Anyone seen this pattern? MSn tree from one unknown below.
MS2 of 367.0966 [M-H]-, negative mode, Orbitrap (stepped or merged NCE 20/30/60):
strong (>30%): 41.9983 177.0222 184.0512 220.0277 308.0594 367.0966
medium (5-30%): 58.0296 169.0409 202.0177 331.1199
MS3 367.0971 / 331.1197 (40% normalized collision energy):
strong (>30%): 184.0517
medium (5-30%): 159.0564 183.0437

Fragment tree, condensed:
C19H16ClN4O2-, minus ClH gives C19H15N4O2-
{"formula": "C19H17ClN4O2", "smiles": "NC(=O)CC(NC(=O)c1cn[nH]c1-c1ccccc1Cl)c1ccccc1"}
